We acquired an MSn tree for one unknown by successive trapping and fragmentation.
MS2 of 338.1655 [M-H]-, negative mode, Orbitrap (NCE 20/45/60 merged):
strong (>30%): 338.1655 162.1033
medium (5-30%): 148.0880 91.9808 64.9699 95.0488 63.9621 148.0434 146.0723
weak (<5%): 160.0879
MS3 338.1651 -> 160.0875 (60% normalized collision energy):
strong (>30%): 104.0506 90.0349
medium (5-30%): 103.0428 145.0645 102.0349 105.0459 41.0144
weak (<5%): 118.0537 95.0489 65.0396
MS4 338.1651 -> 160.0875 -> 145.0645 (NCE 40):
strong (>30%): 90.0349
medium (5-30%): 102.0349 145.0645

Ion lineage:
C15H24N5O2S- -(C6H14N2O2S)-> C9H10N3- -(CH3)-> C8H7N3-
Formula: C15H25N5O2S
Smiles: Cc1nc(C2CN(S(=O)(=O)N3CCCCC3)CC2C2CC2)n[nH]1
